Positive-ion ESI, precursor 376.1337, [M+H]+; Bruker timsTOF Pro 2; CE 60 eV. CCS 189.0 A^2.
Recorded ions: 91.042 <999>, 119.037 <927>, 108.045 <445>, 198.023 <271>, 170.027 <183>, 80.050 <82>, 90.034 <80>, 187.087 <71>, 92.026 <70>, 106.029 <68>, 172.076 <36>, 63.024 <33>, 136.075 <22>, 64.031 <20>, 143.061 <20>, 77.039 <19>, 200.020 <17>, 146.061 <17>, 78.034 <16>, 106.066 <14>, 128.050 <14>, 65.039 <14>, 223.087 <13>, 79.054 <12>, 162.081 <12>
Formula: C18H21N3O4S
Name: N-{3-[4-(2-hydroxyphenyl)piperazine-1-carbonyl]phenyl}methanesulfonamide
Smiles: CS(=O)(=O)Nc1cccc(C(=O)N2CCN(c3ccccc3O)CC2)c1
